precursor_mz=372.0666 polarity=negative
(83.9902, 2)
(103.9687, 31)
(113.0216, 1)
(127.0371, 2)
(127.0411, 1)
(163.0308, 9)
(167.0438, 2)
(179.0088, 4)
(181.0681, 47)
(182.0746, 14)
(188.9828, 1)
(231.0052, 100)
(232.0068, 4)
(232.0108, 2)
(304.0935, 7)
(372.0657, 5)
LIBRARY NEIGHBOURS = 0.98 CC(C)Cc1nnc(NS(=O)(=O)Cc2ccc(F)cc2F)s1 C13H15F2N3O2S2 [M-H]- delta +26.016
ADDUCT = [M-H]-
FORMULA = C15H17F2N3O2S2
PRECURSOR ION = C15H16F2N3O2S2-
SMILES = C1CCCC1Cc1nnc(NS(=O)(=O)Cc2ccc(F)cc2F)s1
NAME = N-[5-(cyclopentylmethyl)-1,3,4-thiadiazol-2-yl]-1-(2,4-difluorophenyl)methanesulfonamide
INSTRUMENT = Bruker timsTOF Pro 2
COLLISION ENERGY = 40 eV
CCS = 182.6
